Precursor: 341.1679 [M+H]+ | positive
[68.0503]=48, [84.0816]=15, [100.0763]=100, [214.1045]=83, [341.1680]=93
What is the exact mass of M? 340.1598
MolecularFormula: C17H22F2N2O3
Annotate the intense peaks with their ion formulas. 214.1045 C11H14F2NO+; 100.0763 C5H10NO+; 84.0816 C5H10N+; 68.0503 C4H6N+
Enter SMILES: COC1CNC(C(=O)N2CCC(Oc3ccc(F)cc3F)CC2)C1
Instrument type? Bruker timsTOF Pro 2
CE: 20/40/60 eV combined
CCS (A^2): 178.6
